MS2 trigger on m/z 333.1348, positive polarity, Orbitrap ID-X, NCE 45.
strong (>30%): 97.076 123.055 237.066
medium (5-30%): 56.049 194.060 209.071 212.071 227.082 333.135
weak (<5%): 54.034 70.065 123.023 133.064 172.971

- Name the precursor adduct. [M+H]+
- Monoisotopic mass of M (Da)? 332.1273
- Can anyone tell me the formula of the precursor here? C19H17N4O2+
- MS2 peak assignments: 237.066 C14H9N2O2+, 209.071 C13H9N2O+, 194.060 C13H8NO+, 123.055 C6H7N2O+, 97.076 C5H9N2+
- Peak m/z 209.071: C13H9N2O+
- For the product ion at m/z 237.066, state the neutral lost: C5H8N2
- From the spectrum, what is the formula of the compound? C19H16N4O2
- In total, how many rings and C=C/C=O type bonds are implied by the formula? 14
- Which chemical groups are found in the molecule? amide, benzene ring, pyrazole
- Tentative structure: Cc1cc(C(=O)Nc2cccc(-c3nc4ccccc4o3)c2)n(C)n1
